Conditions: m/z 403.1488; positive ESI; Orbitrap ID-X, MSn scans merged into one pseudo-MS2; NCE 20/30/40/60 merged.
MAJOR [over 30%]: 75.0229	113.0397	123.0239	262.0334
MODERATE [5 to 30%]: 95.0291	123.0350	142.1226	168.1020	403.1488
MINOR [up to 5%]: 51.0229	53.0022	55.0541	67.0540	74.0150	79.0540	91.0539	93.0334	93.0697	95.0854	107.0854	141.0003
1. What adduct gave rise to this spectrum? [M+H]+
2. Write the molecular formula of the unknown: C21H23FN2O3S
3. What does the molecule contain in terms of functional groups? amide, benzene ring, thiophene, aryl fluoride
4. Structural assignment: Cc1cc(NC(=O)c2cccc(F)c2)sc1C(=O)N1CC(C2CCOCC2)C1
5. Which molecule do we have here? 3-fluoro-N-{4-methyl-5-[3-(oxan-4-yl)azetidine-1-carbonyl]thiophen-2-yl}benzamide
